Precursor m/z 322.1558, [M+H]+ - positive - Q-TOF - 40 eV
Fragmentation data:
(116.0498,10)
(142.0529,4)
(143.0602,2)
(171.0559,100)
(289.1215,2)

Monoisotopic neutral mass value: 321.1477
Looking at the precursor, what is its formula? C19H20N3O2+
Label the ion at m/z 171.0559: C10H7N2O+
Composition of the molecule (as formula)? C19H19N3O2
Unsaturation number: 12
Predicted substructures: amide; methoxy; benzene ring; pyrazole
Identify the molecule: N-(4-methoxy-2,5-dimethylphenyl)-1-phenyl-1H-pyrazole-3-carboxamide
Molecular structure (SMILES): COc1cc(C)c(NC(=O)c2ccn(-c3ccccc3)n2)cc1C
